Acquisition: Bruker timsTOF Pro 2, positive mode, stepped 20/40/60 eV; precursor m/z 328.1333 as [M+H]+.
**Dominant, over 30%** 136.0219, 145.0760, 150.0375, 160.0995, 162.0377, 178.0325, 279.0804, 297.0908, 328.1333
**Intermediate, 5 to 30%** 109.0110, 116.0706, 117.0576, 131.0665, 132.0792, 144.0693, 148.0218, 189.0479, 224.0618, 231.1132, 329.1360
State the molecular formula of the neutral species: C14H21N3O4S. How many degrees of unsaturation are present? 6. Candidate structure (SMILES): CNS(=O)(=O)c1ccccc1N1CCN(CC(=O)OC)CC1.
